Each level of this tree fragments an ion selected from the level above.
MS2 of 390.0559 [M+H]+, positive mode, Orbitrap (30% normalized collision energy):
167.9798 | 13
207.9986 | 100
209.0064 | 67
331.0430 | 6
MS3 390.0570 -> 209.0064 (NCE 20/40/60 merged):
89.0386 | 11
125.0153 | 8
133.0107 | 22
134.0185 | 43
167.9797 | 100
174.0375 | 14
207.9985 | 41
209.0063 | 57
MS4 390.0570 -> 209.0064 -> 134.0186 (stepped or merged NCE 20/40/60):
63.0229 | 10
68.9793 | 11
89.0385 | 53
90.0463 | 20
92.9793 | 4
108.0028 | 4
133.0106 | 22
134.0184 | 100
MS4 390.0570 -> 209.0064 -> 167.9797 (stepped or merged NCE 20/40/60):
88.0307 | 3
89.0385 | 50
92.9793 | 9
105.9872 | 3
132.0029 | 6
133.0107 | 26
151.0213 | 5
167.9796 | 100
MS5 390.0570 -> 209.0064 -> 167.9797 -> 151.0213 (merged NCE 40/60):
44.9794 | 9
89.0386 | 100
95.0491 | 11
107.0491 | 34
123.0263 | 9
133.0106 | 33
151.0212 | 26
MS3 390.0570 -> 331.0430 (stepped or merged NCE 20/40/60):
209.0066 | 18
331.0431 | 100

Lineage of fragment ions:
C19H17ClNO4S+ -(C2H3O2)-> C17H14ClNO2S+
Q: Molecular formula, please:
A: C19H16ClNO4S
Q: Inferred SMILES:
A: Cc1cc(OCc2nc(-c3ccccc3Cl)cs2)ccc1OCC(=O)O
